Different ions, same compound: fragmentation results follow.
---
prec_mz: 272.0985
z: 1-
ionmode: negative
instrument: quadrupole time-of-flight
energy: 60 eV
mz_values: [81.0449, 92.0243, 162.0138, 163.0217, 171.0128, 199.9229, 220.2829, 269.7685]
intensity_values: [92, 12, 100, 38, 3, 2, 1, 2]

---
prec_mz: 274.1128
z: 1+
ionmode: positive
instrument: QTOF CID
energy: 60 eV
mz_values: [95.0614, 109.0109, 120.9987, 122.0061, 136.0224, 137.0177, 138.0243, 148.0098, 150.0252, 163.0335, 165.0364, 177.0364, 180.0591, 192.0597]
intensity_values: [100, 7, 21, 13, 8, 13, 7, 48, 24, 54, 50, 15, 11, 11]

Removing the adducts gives 273.1058 from 272.0985 as [M-H]-, 273.1055 from 274.1128 as [M+H]+.
Q: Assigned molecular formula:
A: C13H15N5S
Q: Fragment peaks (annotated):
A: from the [M+H]+ precursor, 165.0364 C7H7N3S+; 163.0335 C8H7N2S+; 150.0252 C7H6N2S+; 148.0098 C7H4N2S+; 95.0614 C5H7N2+
Q: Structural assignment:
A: CCc1cc2c(NCCc3cc[nH]n3)ncnc2s1
Q: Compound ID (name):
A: 6-ethyl-N-[2-(1H-pyrazol-3-yl)ethyl]thieno[2,3-d]pyrimidin-4-amine
